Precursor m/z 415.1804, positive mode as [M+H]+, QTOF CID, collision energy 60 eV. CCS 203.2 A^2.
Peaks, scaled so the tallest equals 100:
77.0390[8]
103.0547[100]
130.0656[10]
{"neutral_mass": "414.1726", "precursor_ion": "C21H27N4O3S+", "fragments": "130.0656 C9H8N+; 77.0390 C6H5+", "diagnostic_ions": "77.0390 = phenyl", "formula": "C21H26N4O3S", "rdbe": "11", "groups": "sulfonamide; benzene ring; piperidine; pyrazole", "smiles": "Cc1nn(Cc2coc(-c3ccccc3)n2)c(C)c1S(=O)(=O)N1CCC(C)CC1"}
